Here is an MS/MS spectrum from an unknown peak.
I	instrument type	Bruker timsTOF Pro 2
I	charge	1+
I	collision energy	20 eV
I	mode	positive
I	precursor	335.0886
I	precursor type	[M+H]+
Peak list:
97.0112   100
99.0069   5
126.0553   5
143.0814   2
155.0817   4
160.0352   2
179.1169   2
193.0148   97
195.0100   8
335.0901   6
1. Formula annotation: C16H18N2O2S2
2. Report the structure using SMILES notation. O=C(NCc1ccsc1)C1(C(=O)NCc2ccsc2)CCC1
